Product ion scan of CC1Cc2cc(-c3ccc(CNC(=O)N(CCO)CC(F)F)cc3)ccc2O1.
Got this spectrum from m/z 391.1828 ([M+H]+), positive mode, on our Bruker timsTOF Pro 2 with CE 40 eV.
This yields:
223.1124 (int. 100); 152.0528 (int. 13) C5H8F2NO2+; 126.0734 (int. 6) C4H10F2NO+; 124.0578 (int. 3) C4H8F2NO+; 108.0630 (int. 7) C4H8F2N+; 88.0569 (int. 3) C4H7FN+
CCS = 204.6
